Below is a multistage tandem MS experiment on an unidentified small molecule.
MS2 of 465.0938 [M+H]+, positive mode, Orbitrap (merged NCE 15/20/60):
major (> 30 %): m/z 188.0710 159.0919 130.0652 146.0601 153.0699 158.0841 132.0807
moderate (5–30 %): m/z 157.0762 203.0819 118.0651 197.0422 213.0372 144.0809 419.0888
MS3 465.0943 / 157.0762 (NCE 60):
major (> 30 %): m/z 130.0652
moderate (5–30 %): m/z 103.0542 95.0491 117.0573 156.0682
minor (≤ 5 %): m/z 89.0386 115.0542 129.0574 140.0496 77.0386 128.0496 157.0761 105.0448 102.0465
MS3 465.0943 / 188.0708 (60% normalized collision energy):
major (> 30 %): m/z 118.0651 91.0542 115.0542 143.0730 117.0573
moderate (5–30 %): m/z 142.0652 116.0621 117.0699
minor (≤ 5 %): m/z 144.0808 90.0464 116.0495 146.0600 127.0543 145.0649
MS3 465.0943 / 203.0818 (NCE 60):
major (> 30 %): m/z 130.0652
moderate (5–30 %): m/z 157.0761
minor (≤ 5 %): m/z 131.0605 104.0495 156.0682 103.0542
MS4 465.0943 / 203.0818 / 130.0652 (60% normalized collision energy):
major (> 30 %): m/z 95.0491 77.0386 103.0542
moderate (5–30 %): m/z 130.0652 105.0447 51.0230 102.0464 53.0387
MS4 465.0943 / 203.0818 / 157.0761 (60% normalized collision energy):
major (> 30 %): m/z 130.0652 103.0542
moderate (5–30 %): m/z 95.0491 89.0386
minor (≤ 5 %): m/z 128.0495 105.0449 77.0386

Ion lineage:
C24H21N2O4S2+, minus C14H12O4S2 gives C10H9N2+
C24H21N2O4S2+, minus C13H11NO2S2 gives C11H10NO2+
C24H21N2O4S2+, minus C13H10O2S2 gives C11H11N2O2+, minus C2H3NO2 gives C9H8N+
C24H21N2O4S2+, minus C13H10O2S2 gives C11H11N2O2+, minus CH2O2 gives C10H9N2+
Formula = C24H20N2O4S2
Smiles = Cc1ccc(C#Cc2ccc(S(=O)(=O)NC(Cc3c[nH]c4ccccc34)C(=O)O)s2)cc1
